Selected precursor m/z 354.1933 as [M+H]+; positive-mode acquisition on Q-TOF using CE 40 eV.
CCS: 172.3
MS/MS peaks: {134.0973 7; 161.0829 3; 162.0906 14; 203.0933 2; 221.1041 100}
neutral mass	353.1852
precursor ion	C19H24N5O2+
fragments	221.1041 C10H13N4O2+, 162.0906 C10H12NO+, 134.0973 C9H12N+
formula	C19H23N5O2
rdbe	11
name	2-(6-methylpyridin-3-yl)propan-2-yl 3-{5,7-dimethyl-[1,2,4]triazolo[1,5-a]pyrimidin-6-yl}propanoate
smiles	Cc1ccc(C(C)(C)OC(=O)CCc2c(C)nc3ncnn3c2C)cn1
